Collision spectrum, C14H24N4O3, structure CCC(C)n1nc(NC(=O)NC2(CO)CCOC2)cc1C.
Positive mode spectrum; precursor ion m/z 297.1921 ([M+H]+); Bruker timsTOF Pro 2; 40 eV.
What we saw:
peak_mz,Height,ion
180.114,0.10,C9H14N3O+
154.134,0.04,C8H16N3+
142.062,0.03,
141.078,0.03,C5H9N4O+
124.051,1.00,C5H6N3O+
123.067,0.03,C5H7N4+
118.086,0.05,C5H12NO2+
101.060,0.04,C5H9O2+
100.076,0.03,C5H10NO+
98.072,0.31,C4H8N3+
96.056,0.03,C4H6N3+
83.049,0.06,C5H7O+
81.045,0.02,C4H5N2+
71.049,0.06,C4H7O+
